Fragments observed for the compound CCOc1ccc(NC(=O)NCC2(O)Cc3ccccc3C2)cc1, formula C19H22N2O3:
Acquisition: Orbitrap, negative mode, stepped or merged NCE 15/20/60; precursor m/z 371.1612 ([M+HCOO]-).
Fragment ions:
41.998	29 "CNO-"
44.998	38
107.037	13 "C6H5NO-"
188.071	100 "C11H10NO2-"
325.155	74 "C19H21N2O3-"
